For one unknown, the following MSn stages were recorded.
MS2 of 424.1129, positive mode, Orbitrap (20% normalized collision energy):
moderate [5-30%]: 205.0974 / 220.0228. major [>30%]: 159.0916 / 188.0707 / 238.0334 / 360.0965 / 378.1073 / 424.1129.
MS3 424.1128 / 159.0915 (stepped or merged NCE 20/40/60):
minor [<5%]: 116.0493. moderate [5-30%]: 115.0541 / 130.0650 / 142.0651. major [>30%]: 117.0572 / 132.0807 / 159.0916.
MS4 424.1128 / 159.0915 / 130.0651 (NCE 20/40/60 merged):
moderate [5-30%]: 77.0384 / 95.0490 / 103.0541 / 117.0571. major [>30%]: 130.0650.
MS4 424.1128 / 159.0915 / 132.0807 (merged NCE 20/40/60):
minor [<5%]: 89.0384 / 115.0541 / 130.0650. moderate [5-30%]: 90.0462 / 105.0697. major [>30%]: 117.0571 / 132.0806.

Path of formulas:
C22H19FN3O3S+, minus C12H8FNO3S gives C10H11N2+, minus CH3N gives C9H8N+
C22H19FN3O3S+, minus C12H8FNO3S gives C10H11N2+, minus CHN gives C9H10N+
The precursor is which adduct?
[M+H]+
Give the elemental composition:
C22H18FN3O3S
Identify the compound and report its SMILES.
O=C(Cc1csc(-c2ccc(F)cc2)n1)NC(Cc1c[nH]c2ccccc12)C(=O)O
